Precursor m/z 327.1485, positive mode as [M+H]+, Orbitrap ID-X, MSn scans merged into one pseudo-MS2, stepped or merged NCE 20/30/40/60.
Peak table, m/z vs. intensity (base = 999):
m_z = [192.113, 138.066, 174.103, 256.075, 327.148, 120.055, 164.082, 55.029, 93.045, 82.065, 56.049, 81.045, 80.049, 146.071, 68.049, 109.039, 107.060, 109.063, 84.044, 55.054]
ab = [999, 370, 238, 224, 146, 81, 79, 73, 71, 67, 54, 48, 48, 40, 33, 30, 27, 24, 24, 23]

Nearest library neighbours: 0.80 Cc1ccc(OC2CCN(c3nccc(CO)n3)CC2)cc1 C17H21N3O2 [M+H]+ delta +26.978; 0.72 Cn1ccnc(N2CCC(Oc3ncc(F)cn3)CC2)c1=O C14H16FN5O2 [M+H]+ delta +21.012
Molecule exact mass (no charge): 326.1413
Which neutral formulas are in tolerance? C14H22N4O3S (-0.1 ppm), C14H28ClO4P (-0.5 ppm), C15H28Cl2O3 (-1.0 ppm); 19 CHNOPSFCl formulas within 5 ppm
So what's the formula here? C14H22N4O3S
Product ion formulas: 192.113 C10H14N3O+; 174.103 C10H12N3+; 138.066 C6H8N3O+
What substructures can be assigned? alcohol, sulfonamide, piperidine, pyrrolidine, pyrimidine
Proposed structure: O=S(=O)(C1CCN(c2nccc(CO)n2)CC1)N1CCCC1
